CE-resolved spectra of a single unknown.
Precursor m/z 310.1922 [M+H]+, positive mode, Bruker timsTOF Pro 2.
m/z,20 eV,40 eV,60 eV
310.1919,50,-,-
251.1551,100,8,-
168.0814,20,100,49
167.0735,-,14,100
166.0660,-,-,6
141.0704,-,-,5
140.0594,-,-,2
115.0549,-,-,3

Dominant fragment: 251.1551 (C17H19N2+) at low energy, 167.0735 (C12H9N+) at high energy.
{"fragments": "251.1551 C17H19N2+; 168.0814 C12H10N+; 167.0735 C12H9N+", "formula": "C19H23N3O", "smiles": "CNC(=O)C1CCCCN1Cc1cccc(-c2ccccn2)c1", "name": "N-methyl-1-{[3-(pyridin-2-yl)phenyl]methyl}piperidine-2-carboxamide"}
